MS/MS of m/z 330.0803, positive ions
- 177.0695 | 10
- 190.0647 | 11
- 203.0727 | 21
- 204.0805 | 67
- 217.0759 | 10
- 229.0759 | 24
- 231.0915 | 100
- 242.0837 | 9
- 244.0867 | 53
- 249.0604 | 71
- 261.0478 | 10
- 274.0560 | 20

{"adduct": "[M+H]+", "candidate_formulas": "C10H12F5N5S (-1.0 ppm), C9H15Cl2F2N7 (-1.2 ppm), C18H11N5S (-1.5 ppm); 32 CHNOPSFCl formulas within 5 ppm", "formula": "C18H11N5S", "rdbe": "16", "smiles": "c1ccc2c(-c3nn4cnnc4s3)cc(-c3ccccc3)nc2c1", "instrument": "Orbitrap ID-X", "collision_energy": "60% (normalized)"}
